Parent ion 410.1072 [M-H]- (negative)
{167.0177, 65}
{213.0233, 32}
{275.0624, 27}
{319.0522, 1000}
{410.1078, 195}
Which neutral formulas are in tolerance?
C20H15F2N5O3 (+0.4 ppm), C22H21NO5S (+1.1 ppm), C23H17N5OS (-2.2 ppm), C17H25ClF2NO4P (-8.0 ppm), C17H18F5NO5 (+9.6 ppm); 185 CHNOPSFCl formulas within 10 ppm
Elemental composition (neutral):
C22H21NO5S
Precursor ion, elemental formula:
C22H20NO5S-
Annotated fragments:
319.0522 C15H13NO5S-; 213.0233 C9H9O4S-; 167.0177 C8H7O2S-
rdbe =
13
Detected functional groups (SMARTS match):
carboxylic acid; aniline nitrogen; sulfonamide; benzene ring
Write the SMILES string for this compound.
O=C(O)CCc1ccc(S(=O)(=O)Nc2ccc(OCc3ccccc3)cc2)cc1
What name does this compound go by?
3-(4-{[4-(benzyloxy)phenyl]sulfamoyl}phenyl)propanoic acid
Instrument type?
Bruker timsTOF Pro 2
Collision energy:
20 eV
CCS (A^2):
190.7
